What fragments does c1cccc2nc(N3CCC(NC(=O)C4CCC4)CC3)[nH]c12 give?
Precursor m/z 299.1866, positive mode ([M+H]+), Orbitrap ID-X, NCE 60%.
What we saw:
mz: 55.054, int: 33 (C4H7+)
mz: 56.050, int: 5 (C3H6N+)
mz: 119.061, int: 3 (C7H7N2+)
mz: 146.071, int: 100 (C8H8N3+)
mz: 172.087, int: 15 (C10H10N3+)
mz: 200.118, int: 17 (C12H14N3+)
mz: 217.145, int: 3 (C12H17N4+)
